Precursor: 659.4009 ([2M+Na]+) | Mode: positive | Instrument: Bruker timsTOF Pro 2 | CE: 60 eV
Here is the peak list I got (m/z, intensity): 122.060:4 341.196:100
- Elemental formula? C17H26N4O2
- Enter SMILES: Cc1ccc(C(=O)N2CCN(C(=O)N3CCCCC3)CC2)n1C
- Which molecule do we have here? 1-(1,5-dimethyl-1H-pyrrole-2-carbonyl)-4-(piperidine-1-carbonyl)piperazine
